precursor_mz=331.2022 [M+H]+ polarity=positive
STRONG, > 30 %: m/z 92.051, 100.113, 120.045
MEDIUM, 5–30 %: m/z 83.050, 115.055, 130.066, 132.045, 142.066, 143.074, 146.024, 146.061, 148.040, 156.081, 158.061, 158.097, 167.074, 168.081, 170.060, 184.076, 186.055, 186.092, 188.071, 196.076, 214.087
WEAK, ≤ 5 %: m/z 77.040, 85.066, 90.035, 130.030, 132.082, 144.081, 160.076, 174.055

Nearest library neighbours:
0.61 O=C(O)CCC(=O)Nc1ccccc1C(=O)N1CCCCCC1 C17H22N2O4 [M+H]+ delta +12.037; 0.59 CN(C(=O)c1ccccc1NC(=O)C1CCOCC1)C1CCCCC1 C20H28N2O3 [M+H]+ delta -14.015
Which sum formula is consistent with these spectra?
C19H26N2O3
Assign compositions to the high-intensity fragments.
120.045 C7H6NO+, 100.113 C6H14N+, 92.051 C6H6N+
What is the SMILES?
CC1CCN(C(=O)c2ccccc2NC(=O)C2CCOCC2)CC1
MS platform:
Bruker timsTOF Pro 2
Collision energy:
60 eV
Collision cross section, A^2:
259.6
